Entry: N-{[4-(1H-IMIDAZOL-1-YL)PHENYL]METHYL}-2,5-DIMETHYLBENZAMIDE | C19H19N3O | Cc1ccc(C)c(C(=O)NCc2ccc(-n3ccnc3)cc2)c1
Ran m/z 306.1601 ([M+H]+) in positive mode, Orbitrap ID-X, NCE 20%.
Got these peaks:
strong (>30%): 105.0701 [C8H9+] 306.1602 [C19H20N3O+]
medium (5-30%): 185.0718 [C11H9N2O+] 289.1356 [C19H17N2O+]
weak (<5%): 163.0755 200.0829 [C11H10N3O+]
